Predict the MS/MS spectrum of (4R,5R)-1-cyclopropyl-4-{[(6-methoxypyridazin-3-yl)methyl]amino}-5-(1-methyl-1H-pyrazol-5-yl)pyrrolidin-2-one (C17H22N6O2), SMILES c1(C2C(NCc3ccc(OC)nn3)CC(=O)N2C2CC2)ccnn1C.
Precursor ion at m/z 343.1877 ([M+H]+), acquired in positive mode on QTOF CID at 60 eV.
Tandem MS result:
s > 30 %: [95.061 146.072 119.061 147.080 95.050 94.065 121.077 123.056 80.026 105.045 77.039 176.119 80.050 107.061]
m 5–30 %: [106.053 148.087]
